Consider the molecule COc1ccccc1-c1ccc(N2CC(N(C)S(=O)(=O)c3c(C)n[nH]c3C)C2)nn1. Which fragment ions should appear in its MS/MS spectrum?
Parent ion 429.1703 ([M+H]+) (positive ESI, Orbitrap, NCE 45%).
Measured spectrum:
145.0642 3
159.0221 4
199.0739 4
214.0974 100
226.0978 20
240.1137 8
271.1550 3
429.1712 5
